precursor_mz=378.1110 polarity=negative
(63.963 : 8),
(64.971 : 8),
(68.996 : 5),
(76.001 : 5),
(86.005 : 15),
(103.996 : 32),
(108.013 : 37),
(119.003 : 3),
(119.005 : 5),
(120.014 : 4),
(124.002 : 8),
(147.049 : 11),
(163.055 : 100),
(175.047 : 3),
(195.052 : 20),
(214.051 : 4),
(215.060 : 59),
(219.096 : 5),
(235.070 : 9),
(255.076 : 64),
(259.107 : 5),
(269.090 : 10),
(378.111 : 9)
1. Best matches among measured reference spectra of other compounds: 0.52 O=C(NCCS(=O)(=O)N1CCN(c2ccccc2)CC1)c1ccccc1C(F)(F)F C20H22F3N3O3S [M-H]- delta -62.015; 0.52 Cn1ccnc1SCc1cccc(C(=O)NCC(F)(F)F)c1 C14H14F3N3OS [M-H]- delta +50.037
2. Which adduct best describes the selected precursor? [M-H]-
3. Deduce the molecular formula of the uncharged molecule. C15H20F3N3O3S
4. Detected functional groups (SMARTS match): amide; sulfonamide; benzene ring; trifluoromethyl
5. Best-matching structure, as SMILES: C(F)(F)(F)CNC(=O)c1ccc(CN(C2CC2)S(=O)(=O)N(C)C)cc1
6. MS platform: Bruker timsTOF Pro 2
7. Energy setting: 40 eV
8. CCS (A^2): 188.7
